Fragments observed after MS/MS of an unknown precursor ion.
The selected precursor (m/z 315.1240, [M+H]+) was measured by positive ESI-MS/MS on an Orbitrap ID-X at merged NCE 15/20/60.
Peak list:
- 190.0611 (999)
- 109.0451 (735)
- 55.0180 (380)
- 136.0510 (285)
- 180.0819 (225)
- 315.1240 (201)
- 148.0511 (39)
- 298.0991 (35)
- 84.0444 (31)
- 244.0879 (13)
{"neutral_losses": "H3N (ammonia) to 298.0991", "formula": "C16H15FN4O2", "smiles": "O=C(CCn1ccn2nccc2c1=O)NCc1ccc(F)cc1"}
